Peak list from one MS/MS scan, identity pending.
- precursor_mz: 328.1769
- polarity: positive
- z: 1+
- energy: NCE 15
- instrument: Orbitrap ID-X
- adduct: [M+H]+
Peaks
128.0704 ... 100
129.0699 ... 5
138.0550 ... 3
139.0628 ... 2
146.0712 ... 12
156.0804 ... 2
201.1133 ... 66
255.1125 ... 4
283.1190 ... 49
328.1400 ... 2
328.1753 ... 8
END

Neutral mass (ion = [M+H]+): 328.1769 - 1.0073 = 327.1696 Da.
Against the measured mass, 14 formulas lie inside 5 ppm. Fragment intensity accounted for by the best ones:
C17H21N5O2 +0.3 ppm, 100%
C9H25N7O4S +2.3 ppm, 91%
C14H22FN5O3 -3.2 ppm, 72%
C16H25NO6 +4.4 ppm, 64%
C15H26N3O3P -4.8 ppm, 50%
The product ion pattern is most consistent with C17H21N5O2 (mass error +0.3 ppm, RDBE 10).
Main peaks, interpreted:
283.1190 C15H15N4O2+, loss of dimethylamine or ethylamine (C2H7N)
201.1133 C11H13N4+, loss of C6H9NO2
146.0712 C8H8N3+, loss of C9H14N2O2
128.0704 C6H10NO2+, loss of C11H12N4
We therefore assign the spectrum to CCNC(=O)CCC(=O)N1CC(n2cc(-c3ccccc3)nn2)C1, a compound of formula C17H21N5O2.
